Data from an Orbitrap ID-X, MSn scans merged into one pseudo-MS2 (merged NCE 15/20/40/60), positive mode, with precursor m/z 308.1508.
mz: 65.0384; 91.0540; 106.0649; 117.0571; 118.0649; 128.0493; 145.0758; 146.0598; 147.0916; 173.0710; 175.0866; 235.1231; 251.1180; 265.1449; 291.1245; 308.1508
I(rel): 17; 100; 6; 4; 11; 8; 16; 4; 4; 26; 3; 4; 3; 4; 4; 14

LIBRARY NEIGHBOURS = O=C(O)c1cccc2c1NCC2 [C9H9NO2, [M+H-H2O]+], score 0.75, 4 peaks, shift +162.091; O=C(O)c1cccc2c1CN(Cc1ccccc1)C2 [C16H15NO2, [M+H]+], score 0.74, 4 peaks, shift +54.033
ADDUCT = [M+H]+
FORMULA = C17H17N5O
FRAGMENTS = 291.1245 C17H15N4O+; 265.1449 C16H17N4+; 118.0649 C8H8N+; 106.0649 C7H8N+; 91.0540 C7H7+
NEUTRAL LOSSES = H3N (ammonia) to 291.1245, CHNO (isocyanic acid) to 265.1449
GROUPS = amide, benzene ring
SMILES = Nc1c(C(=O)NCc2ccccc2)nnn1Cc1ccccc1
